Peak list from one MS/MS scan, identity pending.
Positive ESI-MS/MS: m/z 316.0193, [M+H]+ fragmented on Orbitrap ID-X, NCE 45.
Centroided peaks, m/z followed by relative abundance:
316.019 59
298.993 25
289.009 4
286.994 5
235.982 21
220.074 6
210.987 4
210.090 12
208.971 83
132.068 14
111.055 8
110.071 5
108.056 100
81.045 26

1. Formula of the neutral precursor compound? C13H10BrN5
2. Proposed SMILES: Brc1ccc2ncnc(NCc3ncccn3)c2c1
